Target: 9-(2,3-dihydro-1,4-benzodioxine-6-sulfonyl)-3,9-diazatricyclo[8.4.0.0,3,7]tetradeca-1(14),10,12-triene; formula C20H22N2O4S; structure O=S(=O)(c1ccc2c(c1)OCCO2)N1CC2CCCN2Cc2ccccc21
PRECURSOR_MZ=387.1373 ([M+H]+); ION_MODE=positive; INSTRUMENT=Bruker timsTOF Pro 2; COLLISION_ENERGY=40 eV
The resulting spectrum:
- tall [>30%]: 117.0576 [C8H7N+], 118.0653 [C8H8N+], 120.0808 [C8H10N+], 130.0653 [C9H8N+], 143.0733 [C10H9N+], 145.0765 [C9H9N2+], 173.1082 [C11H13N2+], 187.1236 [C12H15N2+]
- medium [5-30%]: 70.0653 [C4H8N+], 159.0917 [C10H11N2+]
Ion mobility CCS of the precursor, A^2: 185.1
